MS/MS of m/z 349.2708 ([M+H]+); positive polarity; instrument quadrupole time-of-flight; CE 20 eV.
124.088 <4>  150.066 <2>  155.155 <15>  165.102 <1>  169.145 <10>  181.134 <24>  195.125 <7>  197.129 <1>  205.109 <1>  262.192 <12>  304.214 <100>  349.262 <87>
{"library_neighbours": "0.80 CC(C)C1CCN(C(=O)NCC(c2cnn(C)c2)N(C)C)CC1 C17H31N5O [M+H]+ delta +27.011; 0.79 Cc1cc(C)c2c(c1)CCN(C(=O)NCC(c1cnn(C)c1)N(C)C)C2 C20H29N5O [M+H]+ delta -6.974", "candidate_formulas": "C18H32N6O (-0.7 ppm), C23H34F2 (+1.9 ppm), C20H38F2S (-7.8 ppm); 12 CHNOPSFCl formulas within 10 ppm", "formula": "C18H32N6O", "fragments": "304.214 C16H26N5O+, 181.134 C10H17N2O+, 155.155 C9H19N2+", "groups": "tertiary amine; urea; pyrrolidine; pyrazole", "smiles": "CN(C)C(CNC(=O)NC1CCN(C2CCCC2)C1)c1cnn(C)c1"}
